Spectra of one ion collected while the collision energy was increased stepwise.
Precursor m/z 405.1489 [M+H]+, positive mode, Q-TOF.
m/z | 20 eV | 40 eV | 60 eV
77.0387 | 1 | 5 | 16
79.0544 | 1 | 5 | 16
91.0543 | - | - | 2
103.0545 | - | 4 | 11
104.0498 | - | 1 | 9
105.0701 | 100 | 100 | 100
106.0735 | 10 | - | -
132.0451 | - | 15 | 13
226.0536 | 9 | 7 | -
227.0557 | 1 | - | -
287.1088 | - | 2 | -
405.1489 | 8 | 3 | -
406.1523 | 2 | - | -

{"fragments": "132.0451 C8H6NO+; 105.0701 C8H9+; 103.0545 C8H7+; 79.0544 C6H7+; 77.0387 C6H5+", "formula": "C20H24N2O5S", "name": "2-{1-[4-(ethanesulfonamidomethyl)phenyl]-N-[(4-methylphenyl)methyl]formamido}acetic acid", "smiles": "CCS(=O)(=O)NCc1ccc(C(=O)N(CC(=O)O)Cc2ccc(C)cc2)cc1"}
